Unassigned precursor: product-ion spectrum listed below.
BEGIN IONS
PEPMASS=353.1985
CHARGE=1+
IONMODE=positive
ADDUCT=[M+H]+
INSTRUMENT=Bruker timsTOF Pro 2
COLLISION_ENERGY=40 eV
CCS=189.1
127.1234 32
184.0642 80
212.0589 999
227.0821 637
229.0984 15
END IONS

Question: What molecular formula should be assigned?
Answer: C20H24N4O2
Question: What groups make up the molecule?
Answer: amide; methoxy; tertiary amine; aniline nitrogen; benzene ring; pyridine; piperazine
Question: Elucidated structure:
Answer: COc1ccccc1Nc1ncccc1C(=O)N1CCN2CCCC2C1
